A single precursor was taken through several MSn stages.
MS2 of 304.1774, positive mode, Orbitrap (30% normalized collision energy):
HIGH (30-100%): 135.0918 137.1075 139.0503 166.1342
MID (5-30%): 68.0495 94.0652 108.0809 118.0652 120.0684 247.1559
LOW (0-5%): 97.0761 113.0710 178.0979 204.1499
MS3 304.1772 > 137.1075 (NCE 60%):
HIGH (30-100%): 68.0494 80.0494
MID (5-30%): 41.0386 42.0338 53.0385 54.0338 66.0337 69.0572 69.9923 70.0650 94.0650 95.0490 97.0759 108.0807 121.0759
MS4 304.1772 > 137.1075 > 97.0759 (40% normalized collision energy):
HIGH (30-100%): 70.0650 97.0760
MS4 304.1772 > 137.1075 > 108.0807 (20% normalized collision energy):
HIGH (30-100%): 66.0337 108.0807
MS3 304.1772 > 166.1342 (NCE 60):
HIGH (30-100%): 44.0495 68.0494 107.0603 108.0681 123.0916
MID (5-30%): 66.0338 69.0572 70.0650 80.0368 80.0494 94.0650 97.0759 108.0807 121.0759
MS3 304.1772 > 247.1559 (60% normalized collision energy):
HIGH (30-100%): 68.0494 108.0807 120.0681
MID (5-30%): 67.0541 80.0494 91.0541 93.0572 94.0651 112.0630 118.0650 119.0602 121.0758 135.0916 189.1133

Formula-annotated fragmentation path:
C15H22N5O2+ -(C7H9N3O2)-> C8H13N2+ -(C3H4)-> C5H9N2+
C15H22N5O2+ -(C7H9N3O2)-> C8H13N2+ -(CH3N)-> C7H10N+
C15H22N5O2+ -(C6H6N2O2)-> C9H16N3+
adduct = [M+H]+
formula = C15H21N5O2
smiles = C(C)(C)c1ncc(CN(C)C(=O)Nc2nc(C)c(C)o2)cn1
